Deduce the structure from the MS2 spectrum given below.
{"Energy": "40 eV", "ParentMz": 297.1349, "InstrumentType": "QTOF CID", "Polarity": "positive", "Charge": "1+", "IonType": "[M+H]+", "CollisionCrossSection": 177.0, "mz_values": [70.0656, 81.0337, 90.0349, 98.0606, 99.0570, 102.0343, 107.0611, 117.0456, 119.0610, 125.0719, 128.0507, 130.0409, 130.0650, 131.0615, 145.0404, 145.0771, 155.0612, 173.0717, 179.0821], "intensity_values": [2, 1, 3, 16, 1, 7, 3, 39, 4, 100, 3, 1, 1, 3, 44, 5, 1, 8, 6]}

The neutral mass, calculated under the [M+H]+ assumption, is 297.1349 - 1.0073 = 296.1276 Da.
Candidates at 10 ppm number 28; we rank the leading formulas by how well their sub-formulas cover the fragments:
C16H16N4O2 +1.0 ppm, 100%
C9H13FN10O +6.2 ppm, 100%
C13H17FN4O3 -2.9 ppm, 99%
Coverage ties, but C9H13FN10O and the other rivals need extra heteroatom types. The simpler C16H16N4O2 is right (+1.0 ppm; RDBE 11).
Formulas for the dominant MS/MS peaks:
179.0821 C9H11N2O2+, loss of C7H6N2
173.0717 C10H9N2O+, loss of C6H8N2O
145.0771 C9H9N2+, loss of C7H8N2O2
145.0404 C8H5N2O+, loss of C8H12N2O
125.0719 C6H9N2O+, loss of C10H8N2O
119.0610 C7H7N2+, loss of C9H10N2O2
117.0456 C7H5N2+, loss of C9H12N2O2
102.0343 C7H4N+, loss of C9H13N3O2
Interpreted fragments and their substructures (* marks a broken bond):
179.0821 *C(=O)CCn1cnc(C)c(C)c1=O
173.0717 *CCC(=O)Nc1cccc(C#N)c1
145.0404 *C(=O)Nc1cccc(C#N)c1
125.0719 *n1cnc(C)c(C)c1=O
So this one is N-(3-cyanophenyl)-3-(4,5-dimethyl-6-oxo-1,6-dihydropyrimidin-1-yl)propanamide, C16H16N4O2, with SMILES Cc1ncn(CCC(=O)Nc2cccc(C#N)c2)c(=O)c1C.
